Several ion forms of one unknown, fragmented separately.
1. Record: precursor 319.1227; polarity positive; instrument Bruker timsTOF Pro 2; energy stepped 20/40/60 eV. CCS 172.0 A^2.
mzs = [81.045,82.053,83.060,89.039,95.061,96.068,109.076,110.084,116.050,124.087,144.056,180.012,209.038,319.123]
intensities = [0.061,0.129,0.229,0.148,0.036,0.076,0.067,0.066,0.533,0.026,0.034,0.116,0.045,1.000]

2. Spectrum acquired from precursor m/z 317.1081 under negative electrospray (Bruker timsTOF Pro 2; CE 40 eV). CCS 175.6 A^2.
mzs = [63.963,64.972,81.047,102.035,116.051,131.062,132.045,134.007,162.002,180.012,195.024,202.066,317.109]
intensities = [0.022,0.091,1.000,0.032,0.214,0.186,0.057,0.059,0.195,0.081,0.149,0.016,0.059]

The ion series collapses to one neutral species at 318.1154 from 319.1227 as [M+H]+, 318.1154 from 317.1081 as [M-H]-.
Which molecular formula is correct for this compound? C15H18N4O2S. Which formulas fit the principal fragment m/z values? from the [M-H]- precursor, 195.024 C8H7N2O2S-; 162.002 C8H4NOS-; 116.051 C8H6N-; 81.047 C4H5N2-; 64.972 HO2S-. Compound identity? 5-cyano-2-methyl-N-[3-(2-methyl-1H-imidazol-1-yl)propyl]benzene-1-sulfonamide. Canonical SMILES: Cc1ccc(C#N)cc1S(=O)(=O)NCCCn1ccnc1C.
